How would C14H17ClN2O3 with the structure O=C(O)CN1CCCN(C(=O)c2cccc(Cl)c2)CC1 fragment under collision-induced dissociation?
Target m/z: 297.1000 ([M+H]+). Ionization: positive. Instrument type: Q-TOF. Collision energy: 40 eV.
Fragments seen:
111.001	374	C6H4Cl+
138.995	999	C7H4ClO+
196.053	34	C10H11ClNO+
208.054	99	C11H11ClNO+
CCS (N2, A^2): 168.7
